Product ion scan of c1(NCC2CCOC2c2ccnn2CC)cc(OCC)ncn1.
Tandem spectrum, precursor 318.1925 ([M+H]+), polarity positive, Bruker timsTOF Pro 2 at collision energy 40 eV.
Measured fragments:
81.0450 (0.03) 94.0654 (0.05) 109.0766 (0.04) 121.0768 (0.17) 124.0510 (1.00) 136.1006 (0.04) 137.1079 (0.14) 149.1077 (0.12) 151.0873 (0.04) 152.0824 (0.23) 167.1182 (0.87) 179.1186 (0.05)
CCS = 173.5
